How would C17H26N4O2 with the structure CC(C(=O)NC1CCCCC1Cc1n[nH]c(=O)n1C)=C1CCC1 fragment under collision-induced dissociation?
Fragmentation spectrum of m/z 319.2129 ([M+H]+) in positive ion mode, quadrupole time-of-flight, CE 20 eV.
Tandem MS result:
- +++ [over 30%]: 109.0655 [C7H9O+]	319.2133 [C17H27N4O2+]
- ++ [5 to 30%]: 194.1296 [C10H16N3O+]	211.1559 [C10H19N4O+]	81.0705 [C6H9+]
- + [up to 5%]: 79.0551 [C6H7+]
CCS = 182.4
